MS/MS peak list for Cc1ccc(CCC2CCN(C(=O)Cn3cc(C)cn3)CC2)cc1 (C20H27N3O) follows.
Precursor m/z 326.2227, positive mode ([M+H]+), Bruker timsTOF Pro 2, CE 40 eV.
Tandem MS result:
strong (>30%): 95.061 105.070 216.175
medium (5-30%): 119.086 131.086 202.160 204.175 326.222
CCS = 190.7
